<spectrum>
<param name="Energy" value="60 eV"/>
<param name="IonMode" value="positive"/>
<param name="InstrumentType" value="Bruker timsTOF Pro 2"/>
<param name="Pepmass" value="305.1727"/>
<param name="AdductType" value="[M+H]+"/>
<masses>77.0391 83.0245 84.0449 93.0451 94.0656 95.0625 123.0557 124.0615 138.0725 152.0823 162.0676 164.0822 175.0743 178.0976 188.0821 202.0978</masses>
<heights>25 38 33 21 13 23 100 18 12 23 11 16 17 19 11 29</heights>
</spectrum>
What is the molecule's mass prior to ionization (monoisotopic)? 304.1648
Write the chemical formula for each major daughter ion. 202.0978 C11H12N3O+, 152.0823 C7H10N3O+, 123.0557 C6H7N2O+
Best-fit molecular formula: C14H20N6O2
Exam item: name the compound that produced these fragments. 1-(4-methoxy-6-methylpyrimidin-2-yl)-3-[(1H-1,2,3-triazol-1-yl)methyl]piperidin-3-ol
In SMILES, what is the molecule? C1N(c2nc(C)cc(OC)n2)CCCC1(O)Cn1ccnn1
